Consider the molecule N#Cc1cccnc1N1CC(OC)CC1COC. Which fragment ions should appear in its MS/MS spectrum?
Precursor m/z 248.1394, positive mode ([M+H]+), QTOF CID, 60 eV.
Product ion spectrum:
183.0791 7
182.0719 10 C11H8N3+
169.0640 5
155.0610 7 C10H7N2+
144.0560 100 C8H6N3+
142.0532 8 C9H6N2+
140.0489 5
133.0634 5
132.0560 17 C7H6N3+
117.0447 4 C7H5N2+
105.0447 16 C6H5N2+
103.0293 97 C6H3N2+
90.0341 4 C6H4N+
80.0497 7 C5H6N+
78.0339 13 C5H4N+
76.0182 23 C5H2N+
CCS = 154.0
